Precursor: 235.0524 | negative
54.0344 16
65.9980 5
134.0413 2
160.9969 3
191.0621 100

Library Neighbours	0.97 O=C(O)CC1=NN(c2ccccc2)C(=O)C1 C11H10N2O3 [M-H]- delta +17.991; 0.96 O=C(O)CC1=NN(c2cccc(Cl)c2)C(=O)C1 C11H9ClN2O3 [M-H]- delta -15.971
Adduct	[M-H]-
Formula	C11H9FN2O3
Neutral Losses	CO2 (carbon dioxide) to 191.0621
Rdbe	8
Groups	carboxylic acid; benzene ring; pyrazole; aryl fluoride
Smiles	O=C(O)Cc1cc(=O)n(-c2ccc(F)cc2)[nH]1
Instrument	Orbitrap ID-X
Collision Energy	20% (normalized)
